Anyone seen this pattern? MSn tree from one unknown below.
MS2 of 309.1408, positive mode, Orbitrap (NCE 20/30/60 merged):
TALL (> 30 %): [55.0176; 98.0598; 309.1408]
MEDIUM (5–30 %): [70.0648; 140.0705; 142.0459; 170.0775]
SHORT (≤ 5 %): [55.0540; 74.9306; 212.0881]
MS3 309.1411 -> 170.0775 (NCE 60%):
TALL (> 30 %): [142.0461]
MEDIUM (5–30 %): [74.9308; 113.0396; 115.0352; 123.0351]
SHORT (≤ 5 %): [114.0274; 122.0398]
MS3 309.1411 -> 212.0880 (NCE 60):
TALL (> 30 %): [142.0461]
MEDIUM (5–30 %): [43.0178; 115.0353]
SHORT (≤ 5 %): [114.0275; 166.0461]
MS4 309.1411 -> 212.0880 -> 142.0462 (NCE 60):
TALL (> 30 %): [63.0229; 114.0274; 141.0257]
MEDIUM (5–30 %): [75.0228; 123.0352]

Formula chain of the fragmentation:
C16H19F2N2O2+ -(C7H9NO2)-> C9H10F2N+
C16H19F2N2O2+ -(C5H7NO)-> C11H12F2NO+ -(C4H6O)-> C7H6F2N+
1. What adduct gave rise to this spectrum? [M+H]+
2. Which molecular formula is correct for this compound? C16H18F2N2O2
3. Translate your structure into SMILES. O=C1CCCC(CC(=O)N2CCCc3cc(F)c(F)cc32)N1
